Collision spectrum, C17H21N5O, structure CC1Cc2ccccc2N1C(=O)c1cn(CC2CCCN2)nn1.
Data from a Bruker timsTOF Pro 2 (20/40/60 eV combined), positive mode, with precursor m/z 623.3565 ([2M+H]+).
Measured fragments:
84.081 = 48 C5H10N+ | 111.092 = 19 | 123.092 = 7 | 134.096 = 2 C9H12N+ | 151.087 = 32 | 173.108 = 4 | 284.175 = 2 | 312.182 = 100 C17H22N5O+ | 623.356 = 3
